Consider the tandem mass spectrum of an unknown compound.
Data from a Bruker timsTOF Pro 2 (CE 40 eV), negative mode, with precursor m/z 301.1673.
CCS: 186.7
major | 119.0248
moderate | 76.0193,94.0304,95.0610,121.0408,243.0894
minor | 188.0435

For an [M-H]- ion, the uncharged species has mass 301.1673 + 1.0073 = 302.1746 Da.
Elemental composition C16H22N4O2 (+1.0 ppm, RDBE 8), picked from 17 formulas within 10 ppm.
How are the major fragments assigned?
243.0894 C12H11N4O2-, loss of C4H10
121.0408 C6H5N2O-, loss of C10H16N2O
119.0248 C6H3N2O-, loss of C10H18N2O
95.0610 C5H7N2-, loss of C11H14N2O2
94.0304 C5H4NO-, loss of C11H17N3O
76.0193 C5H2N-, loss of C11H19N3O2
These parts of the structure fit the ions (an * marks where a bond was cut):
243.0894 *Oc1ccc(CNC(=O)c2cc(C)nn2C)cn1
121.0408 *C(=O)c1cc(C)nn1C
119.0248 *NCc1ccc(O*)nc1
95.0610 *c1cc(C)nn1C
Note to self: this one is N(Cc1ccc(OC(C)(C)C)nc1)C(=O)c1cc(C)nn1C, C16H22N4O2.
